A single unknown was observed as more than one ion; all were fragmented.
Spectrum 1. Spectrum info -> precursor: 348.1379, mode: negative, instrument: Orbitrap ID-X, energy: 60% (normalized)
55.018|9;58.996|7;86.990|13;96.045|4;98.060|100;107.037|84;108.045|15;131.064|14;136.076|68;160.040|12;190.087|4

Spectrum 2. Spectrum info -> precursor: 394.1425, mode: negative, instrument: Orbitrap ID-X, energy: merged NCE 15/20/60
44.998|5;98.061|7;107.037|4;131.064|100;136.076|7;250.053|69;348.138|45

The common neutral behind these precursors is 349.1452 from 348.1379 as [M-H]-; 349.1443 from 394.1425 as [M+HCOO]-.
Formula	C17H23N3O3S
Fragments	from the [M+HCOO]- precursor, 348.138 C17H22N3O3S-; 250.053 C12H12NO3S-; 136.076 C8H10NO-; 131.064 C5H11N2S-; 98.061 C5H8NO-
Name	N-(3-ethoxyphenyl)-3-ethyl-2-(ethylimino)-4-oxo-1,3-thiazinane-6-carboxamide
Smiles	CCN=C1SC(C(=O)Nc2cccc(OCC)c2)CC(=O)N1CC
